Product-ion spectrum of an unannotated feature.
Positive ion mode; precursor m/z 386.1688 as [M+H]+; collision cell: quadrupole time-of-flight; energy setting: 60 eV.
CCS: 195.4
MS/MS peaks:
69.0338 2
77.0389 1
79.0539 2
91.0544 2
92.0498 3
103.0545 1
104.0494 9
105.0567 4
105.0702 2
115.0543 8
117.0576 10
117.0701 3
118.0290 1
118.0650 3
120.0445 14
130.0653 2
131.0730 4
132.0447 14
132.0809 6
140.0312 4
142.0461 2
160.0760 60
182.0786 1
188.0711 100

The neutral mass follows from [M+H]+ as 386.1688 - 1.0073 = 385.1615 Da.
formula_candidates=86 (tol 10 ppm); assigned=C21H21F2N3O2; error=+3.5 ppm; rdbe=12
Fragments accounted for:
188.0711 C11H10NO2+, loss of C10H12F2N2
160.0760 C10H10NO+, loss of C11H12F2N2O
140.0312 C7H4F2N+, loss of C14H18N2O2
132.0809 C9H10N+, loss of C12H12F2N2O2
132.0447 C8H6NO+, loss of C13H16F2N2O
120.0445 C7H6NO+, loss of C14H16F2N2O
117.0576 C8H7N+, loss of C13H15F2N2O2
115.0543 C9H7+, loss of C12H15F2N3O2
104.0494 C7H6N+, loss of C14H16F2N2O2
Pieces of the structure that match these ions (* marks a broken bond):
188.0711 *C(=O)c1ccc(N2CCCC2=O)cc1
160.0760 *c1ccc(N2CCCC2=O)cc1
120.0445 *NC(=O)c1ccc(*)cc1
So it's O=C(NC1CCN(c2c(F)cccc2F)C1)c1ccc(N2CCCC2=O)cc1, which fits C21H21F2N3O2.
